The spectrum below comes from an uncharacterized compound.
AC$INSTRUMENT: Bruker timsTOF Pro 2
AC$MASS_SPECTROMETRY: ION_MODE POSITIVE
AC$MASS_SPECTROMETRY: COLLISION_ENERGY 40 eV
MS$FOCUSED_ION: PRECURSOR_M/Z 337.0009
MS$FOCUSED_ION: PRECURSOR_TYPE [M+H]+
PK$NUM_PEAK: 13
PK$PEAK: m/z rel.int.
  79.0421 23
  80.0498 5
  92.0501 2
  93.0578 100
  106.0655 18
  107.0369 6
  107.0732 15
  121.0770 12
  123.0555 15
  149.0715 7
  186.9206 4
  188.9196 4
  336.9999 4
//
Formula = C14H13BrN2OS
Smiles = O=C(NCCSc1ccc(Br)cc1)c1ccncc1
